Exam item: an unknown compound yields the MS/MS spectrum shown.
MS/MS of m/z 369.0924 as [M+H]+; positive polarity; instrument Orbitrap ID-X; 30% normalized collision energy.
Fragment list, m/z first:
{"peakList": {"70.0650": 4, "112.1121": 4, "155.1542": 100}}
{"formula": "C15H21BrN4O2", "smiles": "CC(C)CN1CCN(Cc2nnc(-c3ccc(Br)o3)o2)CC1"}
